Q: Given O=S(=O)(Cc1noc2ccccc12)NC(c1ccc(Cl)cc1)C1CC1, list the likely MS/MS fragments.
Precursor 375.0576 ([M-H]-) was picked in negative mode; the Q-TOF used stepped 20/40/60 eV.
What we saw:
<mzs>63.9632 93.0351 106.0426 117.0348 118.0298 119.0507 120.0448 132.0456 134.0373 148.0411 165.0476 191.0375 283.0895 311.0963 327.0914 375.0589</mzs>
<intensities>0.11 0.06 0.17 0.24 0.22 0.05 0.04 0.06 0.04 0.07 0.19 0.11 0.20 1.00 0.08 0.84</intensities>
